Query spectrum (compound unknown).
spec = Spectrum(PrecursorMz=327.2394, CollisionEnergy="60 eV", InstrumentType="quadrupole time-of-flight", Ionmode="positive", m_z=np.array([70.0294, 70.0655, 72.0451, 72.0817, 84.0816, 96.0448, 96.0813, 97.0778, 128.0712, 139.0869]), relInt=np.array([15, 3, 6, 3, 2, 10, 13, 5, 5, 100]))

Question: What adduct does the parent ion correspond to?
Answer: [M+H]+
Question: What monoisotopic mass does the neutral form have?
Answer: 326.2318
Question: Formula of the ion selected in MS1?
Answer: C16H31N4O3+
Question: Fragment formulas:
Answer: 139.0869 C7H11N2O+, 96.0813 C6H10N+, 70.0294 C3H4NO+
Question: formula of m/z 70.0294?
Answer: C3H4NO+
Question: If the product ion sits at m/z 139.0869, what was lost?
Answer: C9H20N2O2
Question: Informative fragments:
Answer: 84.0816 = tetrahydropyridinium (piperidine type)
Question: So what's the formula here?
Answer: C16H30N4O3
Question: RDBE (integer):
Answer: 4
Question: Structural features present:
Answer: amide; tertiary amine; urea; piperidine; morpholine
Question: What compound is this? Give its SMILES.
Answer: CCCNC(=O)CN1CCC(NC(=O)N2CCOCC2C)CC1
